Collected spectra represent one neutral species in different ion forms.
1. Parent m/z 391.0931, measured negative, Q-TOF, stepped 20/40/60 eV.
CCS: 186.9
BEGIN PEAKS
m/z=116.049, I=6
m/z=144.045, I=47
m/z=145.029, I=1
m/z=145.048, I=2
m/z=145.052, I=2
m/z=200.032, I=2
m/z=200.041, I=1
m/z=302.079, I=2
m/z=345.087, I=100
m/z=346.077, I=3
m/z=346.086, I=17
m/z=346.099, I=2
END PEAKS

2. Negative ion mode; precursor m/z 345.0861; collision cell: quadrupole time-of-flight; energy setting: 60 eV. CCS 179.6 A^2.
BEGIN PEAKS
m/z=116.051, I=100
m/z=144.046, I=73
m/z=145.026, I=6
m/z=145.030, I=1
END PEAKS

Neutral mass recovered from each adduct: 346.0949 from 391.0931 as [M+HCOO]-, 346.0934 from 345.0861 as [M-H]-.
Question: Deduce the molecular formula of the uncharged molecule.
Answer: C18H13F3N2O2
Question: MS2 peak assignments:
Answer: from the [M-H]- precursor, 145.026 C7H4F3-, 144.046 C9H6NO-, 116.051 C8H6N-
Question: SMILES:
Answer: O=C(NCc1cccc(C(F)(F)F)c1)c1cc(=O)[nH]c2ccccc12
